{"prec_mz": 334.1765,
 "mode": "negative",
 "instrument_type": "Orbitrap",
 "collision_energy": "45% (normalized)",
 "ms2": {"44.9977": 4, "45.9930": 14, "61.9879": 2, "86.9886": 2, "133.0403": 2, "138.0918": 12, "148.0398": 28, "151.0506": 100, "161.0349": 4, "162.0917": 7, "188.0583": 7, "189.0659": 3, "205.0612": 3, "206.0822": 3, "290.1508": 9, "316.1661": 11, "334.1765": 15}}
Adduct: [M-H]-
Neutral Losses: H2O (water) to 316.1661
Formula: C17H25N3O4
Smiles: c1cc(NC(=O)C(C)N2CCCC(C(C)O)C2)c(C)c([N+](=O)[O-])c1
